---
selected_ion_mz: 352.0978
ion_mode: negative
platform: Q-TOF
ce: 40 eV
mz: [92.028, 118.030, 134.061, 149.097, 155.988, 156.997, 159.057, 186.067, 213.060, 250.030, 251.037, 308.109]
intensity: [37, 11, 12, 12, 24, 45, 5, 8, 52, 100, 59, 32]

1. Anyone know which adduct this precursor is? [M-H]-
2. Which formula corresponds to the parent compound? C15H19N3O5S
3. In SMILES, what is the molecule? CCC(C)Oc1cccc(S(=O)(=O)Nc2cnn(C)c2C(=O)O)c1
